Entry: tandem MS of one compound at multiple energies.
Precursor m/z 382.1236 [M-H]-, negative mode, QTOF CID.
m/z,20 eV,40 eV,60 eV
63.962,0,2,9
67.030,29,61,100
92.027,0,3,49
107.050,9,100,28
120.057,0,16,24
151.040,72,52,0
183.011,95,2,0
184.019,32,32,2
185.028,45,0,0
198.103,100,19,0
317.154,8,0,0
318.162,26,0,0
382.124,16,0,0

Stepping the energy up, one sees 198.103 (C12H12N3-) lose its lead to 67.030 (C3H3N2-).
Fragment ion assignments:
198.103 C12H12N3-, 185.028 C8H9O3S-, 183.011 C8H7O3S-, 120.057 C6H6N3-, 107.050 C7H7O-, 67.030 C3H3N2-
Candidate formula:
C20H21N3O3S
Molecular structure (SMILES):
c1cn(C2Cc3ccccc3N(S(=O)(=O)Cc3cccc(OC)c3)C2)cn1
